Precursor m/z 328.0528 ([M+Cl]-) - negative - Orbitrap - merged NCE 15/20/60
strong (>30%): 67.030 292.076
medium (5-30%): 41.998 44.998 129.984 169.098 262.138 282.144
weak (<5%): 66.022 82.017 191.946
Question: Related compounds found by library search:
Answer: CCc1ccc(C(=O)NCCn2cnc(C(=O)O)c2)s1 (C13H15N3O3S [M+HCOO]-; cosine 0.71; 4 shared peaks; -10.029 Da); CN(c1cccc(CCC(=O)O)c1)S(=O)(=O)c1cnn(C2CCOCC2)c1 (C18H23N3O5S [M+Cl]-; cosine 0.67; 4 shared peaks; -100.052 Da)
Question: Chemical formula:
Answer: C13H15N3O3S
Question: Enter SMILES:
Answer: n1cc(S(=O)(=O)NC2CCc3c(OC)cccc32)c[nH]1
